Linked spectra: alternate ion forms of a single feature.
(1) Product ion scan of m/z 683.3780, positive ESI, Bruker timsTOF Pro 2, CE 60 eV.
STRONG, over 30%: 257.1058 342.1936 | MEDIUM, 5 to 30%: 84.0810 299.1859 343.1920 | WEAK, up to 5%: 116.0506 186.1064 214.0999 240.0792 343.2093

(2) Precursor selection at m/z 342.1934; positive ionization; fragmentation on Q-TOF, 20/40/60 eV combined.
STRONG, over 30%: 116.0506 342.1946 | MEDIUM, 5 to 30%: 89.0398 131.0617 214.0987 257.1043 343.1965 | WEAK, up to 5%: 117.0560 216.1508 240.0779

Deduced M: 341.1854 from 683.3780 as [2M+H]+, 341.1861 from 342.1934 as [M+H]+.
Which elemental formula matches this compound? C18H23N5O2
MS2 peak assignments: from the [2M+H]+ precursor, 342.1936 C18H24N5O2+; 299.1859 C17H23N4O+; 116.0506 C8H6N+; 84.0810 C5H10N+
Any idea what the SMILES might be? NC(=O)NC1(c2nc(-c3cccc(CN4CCCCC4)c3)no2)CC1
